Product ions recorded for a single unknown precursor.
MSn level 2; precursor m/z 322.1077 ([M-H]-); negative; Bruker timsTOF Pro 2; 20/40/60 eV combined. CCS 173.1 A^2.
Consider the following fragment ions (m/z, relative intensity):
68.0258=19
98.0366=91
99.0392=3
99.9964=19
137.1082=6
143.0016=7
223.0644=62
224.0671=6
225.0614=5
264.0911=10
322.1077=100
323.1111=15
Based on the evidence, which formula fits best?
C14H18ClN5O2
What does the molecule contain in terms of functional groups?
amide; alcohol; aryl chloride
What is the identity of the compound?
4-chloro-N-[(1S,2R)-2-[4-(hydroxymethyl)-1H-1,2,3-triazol-1-yl]cyclohexyl]-1H-pyrrole-2-carboxamide
Please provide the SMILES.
C1CCCC(n2cc(CO)nn2)C1NC(=O)c1cc(Cl)c[nH]1
